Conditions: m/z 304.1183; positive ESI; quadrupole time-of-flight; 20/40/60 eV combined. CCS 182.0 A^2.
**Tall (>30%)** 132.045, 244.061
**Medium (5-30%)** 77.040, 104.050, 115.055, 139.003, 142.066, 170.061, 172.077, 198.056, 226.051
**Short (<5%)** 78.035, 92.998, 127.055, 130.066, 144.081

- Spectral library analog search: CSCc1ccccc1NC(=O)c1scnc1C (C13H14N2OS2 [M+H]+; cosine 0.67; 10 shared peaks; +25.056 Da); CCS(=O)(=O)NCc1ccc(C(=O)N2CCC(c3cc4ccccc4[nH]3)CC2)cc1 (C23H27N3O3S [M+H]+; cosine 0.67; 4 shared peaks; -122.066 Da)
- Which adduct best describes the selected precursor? [M+H]+
- Calc. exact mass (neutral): 303.1107
- Formula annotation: C16H17NO5
- Assign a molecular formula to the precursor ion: C16H18NO5+
- Indicative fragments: 77.040 = phenyl
- Substructures: carboxylic acid, amide, benzene ring, furan
- Compound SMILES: c1(C(=O)O)coc(C(=O)Nc2cccc(COC(C)C)c2)c1
- Any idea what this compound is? 5-({3-[(propan-2-yloxy)methyl]phenyl}carbamoyl)furan-3-carboxylic acid
